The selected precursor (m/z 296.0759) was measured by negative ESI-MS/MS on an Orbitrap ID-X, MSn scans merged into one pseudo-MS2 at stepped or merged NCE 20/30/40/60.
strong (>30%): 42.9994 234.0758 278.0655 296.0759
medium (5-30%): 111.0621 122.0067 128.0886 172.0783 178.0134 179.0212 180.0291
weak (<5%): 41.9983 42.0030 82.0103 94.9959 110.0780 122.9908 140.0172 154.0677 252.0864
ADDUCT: [M-H]-
FORMULA: C12H16BNO5S
RDBE: 6
SMILES: O=C(O)CC1CCC(NC(=O)Cc2cccs2)B(O)O1
NAME: Vaborbactam
